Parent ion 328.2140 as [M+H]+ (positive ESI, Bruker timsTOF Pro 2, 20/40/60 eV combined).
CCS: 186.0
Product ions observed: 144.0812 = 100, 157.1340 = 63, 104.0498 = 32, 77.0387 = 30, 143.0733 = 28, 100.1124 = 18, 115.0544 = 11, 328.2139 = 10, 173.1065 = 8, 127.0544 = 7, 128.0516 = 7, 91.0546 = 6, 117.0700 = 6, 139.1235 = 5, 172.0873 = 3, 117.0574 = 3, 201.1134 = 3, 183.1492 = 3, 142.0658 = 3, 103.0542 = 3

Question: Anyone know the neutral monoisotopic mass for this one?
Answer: 327.2059
Question: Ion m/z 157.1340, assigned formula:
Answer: C8H17N2O+
Question: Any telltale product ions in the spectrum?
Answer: 77.0387 = phenyl
Question: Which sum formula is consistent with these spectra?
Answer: C18H25N5O
Question: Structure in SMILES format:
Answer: CC(NCC(=O)N1CCCCCC1)c1cn(-c2ccccc2)nn1
